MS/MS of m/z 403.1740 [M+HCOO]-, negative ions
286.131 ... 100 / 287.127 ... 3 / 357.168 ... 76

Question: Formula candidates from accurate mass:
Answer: C17H22N6O3 (+1.3 ppm), C16H26F4O4 (-2.6 ppm), C13H26F3N4O2P (+3.5 ppm), C11H23N10O2P (+4.2 ppm), C25H23FO (+7.0 ppm); 64 CHNOPSFCl formulas within 10 ppm
Question: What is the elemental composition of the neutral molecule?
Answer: C17H22N6O3
Question: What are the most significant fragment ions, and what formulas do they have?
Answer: 357.168 C17H21N6O3-, 287.127 C13H15N6O2-, 286.131 C14H16N5O2-
Question: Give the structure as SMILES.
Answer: CCNC(=O)N1CCC(NC(=O)CCc2nc(-c3ccccn3)no2)C1
Question: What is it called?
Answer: N-ethyl-3-{3-[3-(pyridin-2-yl)-1,2,4-oxadiazol-5-yl]propanamido}pyrrolidine-1-carboxamide
Question: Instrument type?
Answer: Bruker timsTOF Pro 2
Question: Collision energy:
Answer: 20 eV
Question: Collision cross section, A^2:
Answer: 194.7
